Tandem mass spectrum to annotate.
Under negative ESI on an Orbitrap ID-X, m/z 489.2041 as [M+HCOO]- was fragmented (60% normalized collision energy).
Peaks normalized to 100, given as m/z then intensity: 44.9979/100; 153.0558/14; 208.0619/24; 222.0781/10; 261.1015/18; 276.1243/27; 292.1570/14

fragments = 276.1243 C15H18NO4-; 208.0619 C10H10NO4-; 153.0558 C8H9O3-
formula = C24H29FN2O5
smiles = COc1cc(C(=O)N2CCCC(C)(C(=O)NCc3ccc(F)cc3)C2)cc(OC)c1OC
